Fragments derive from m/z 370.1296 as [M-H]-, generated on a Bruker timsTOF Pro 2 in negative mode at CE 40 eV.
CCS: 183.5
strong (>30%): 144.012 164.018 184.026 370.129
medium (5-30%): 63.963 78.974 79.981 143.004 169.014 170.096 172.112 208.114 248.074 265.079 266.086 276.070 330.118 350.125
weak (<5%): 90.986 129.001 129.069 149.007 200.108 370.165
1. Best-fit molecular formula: C18H23F2NO3S
2. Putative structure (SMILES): O=S(=O)(CC1CC(F)(F)C1)NC1c2ccccc2CC12CCOCC2
3. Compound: 1-(3,3-difluorocyclobutyl)-N-{1,3-dihydrospiro[indene-2,4'-oxan]-3-yl}methanesulfonamide
